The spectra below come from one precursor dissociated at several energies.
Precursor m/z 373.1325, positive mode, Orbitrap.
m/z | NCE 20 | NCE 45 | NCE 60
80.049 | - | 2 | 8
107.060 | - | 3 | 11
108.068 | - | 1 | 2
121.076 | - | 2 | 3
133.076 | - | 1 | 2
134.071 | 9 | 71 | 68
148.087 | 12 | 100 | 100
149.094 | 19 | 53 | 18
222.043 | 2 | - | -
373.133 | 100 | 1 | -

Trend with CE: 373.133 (C18H21N4O3S+) dominant early, 148.087 (C8H10N3+) dominant late.
Note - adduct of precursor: [M+H]+
Annotate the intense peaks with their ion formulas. 149.094 C8H11N3+, 148.087 C8H10N3+, 134.071 C7H8N3+, 107.060 C6H7N2+
What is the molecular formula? C18H20N4O3S
Annotation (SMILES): Cc1ncc(NS(=O)(=O)c2ccc3c(c2)CCCC(=O)N3)c(C2CC2)n1
